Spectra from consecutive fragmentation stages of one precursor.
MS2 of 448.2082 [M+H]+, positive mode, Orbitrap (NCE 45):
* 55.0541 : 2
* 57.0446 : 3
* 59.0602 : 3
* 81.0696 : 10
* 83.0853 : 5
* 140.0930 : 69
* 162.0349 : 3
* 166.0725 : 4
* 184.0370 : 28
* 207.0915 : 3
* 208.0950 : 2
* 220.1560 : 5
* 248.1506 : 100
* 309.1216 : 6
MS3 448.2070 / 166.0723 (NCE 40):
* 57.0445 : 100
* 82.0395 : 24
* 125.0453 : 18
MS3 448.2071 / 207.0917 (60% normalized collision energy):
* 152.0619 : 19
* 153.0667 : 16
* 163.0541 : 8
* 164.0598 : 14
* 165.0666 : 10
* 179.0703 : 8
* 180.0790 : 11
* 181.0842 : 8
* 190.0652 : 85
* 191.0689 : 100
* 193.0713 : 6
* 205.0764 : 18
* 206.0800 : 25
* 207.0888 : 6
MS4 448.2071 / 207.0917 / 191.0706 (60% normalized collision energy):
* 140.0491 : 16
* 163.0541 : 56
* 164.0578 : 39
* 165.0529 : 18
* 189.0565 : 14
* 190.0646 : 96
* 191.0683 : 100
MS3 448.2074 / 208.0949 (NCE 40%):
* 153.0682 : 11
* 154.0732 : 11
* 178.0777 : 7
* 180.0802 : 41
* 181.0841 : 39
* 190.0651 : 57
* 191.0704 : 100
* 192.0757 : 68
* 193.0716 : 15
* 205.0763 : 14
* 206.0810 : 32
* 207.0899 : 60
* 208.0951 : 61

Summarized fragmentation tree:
C21H25F3N7O+, minus C7H14F3N5O gives C14H11N2+
1. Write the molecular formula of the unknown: C21H24F3N7O
2. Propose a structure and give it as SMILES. CNc1nc(C)nc(NC2CCCC(C(=O)NCc3ccc(C#N)cc3C(F)(F)F)C2)n1
